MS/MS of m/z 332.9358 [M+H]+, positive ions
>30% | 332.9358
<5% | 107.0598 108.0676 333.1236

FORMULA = C10H9BrN2O2S2
FRAGMENTS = 107.0598 C6H7N2+
GROUPS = sulfonamide; pyridine; thiophene; aryl bromide
SMILES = O=S(=O)(NCc1cccnc1)c1ccc(Br)s1
INSTRUMENT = Orbitrap ID-X
COLLISION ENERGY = NCE 20%
